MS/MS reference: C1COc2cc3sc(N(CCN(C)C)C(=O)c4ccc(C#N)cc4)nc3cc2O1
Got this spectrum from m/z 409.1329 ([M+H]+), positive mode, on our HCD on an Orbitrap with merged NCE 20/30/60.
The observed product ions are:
409.1328,50 <C21H21N4O3S+>
364.0746,91 <C19H14N3O3S+>
234.0457,16 <C11H10N2O2S+>
233.0379,4 <C11H9N2O2S+>
207.0347,2
178.0193,3 <C8H6N2OS+>
130.0395,11
130.0282,70
120.0439,3
72.0803,100 <C4H10N+>
70.0647,5 <C4H8N+>
44.0492,4 <C2H6N+>
